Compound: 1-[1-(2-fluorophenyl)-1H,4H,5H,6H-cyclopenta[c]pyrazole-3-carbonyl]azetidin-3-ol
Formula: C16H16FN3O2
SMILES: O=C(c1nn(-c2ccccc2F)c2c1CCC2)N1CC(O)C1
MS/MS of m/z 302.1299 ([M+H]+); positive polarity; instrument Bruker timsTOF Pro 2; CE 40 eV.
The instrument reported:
(135.049,12);(201.083,6) = C12H10FN2+;(229.078,100) = C13H10FN2O+
